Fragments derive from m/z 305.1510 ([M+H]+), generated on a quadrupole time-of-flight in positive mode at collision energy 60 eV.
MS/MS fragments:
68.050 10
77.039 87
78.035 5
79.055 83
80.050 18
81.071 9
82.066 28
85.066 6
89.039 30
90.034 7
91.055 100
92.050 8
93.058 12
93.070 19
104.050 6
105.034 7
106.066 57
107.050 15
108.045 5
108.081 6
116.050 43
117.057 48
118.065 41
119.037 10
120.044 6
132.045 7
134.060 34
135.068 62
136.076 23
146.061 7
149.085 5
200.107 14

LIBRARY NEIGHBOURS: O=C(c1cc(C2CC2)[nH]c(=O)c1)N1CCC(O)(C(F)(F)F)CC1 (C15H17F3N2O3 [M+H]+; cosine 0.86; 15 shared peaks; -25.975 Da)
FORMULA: C16H20N2O4
PRECURSOR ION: C16H21N2O4+
SMILES: O=C(O)CC1CCN(C(=O)c2cc(C3CC3)[nH]c(=O)c2)CC1
